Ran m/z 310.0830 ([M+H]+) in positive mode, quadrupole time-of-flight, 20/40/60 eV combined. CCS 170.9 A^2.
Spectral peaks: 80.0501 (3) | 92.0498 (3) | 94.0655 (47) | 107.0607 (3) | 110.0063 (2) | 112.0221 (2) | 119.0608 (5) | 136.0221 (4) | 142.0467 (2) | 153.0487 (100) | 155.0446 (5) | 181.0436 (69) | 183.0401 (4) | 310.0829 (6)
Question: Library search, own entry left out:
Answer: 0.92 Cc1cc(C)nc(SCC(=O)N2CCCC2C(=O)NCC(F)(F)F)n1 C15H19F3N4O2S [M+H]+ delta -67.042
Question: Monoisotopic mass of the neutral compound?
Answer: 309.0747
Question: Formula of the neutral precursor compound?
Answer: C14H13F2N3OS
Question: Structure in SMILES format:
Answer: Cc1cc(C)nc(SCC(=O)Nc2ccc(F)c(F)c2)n1
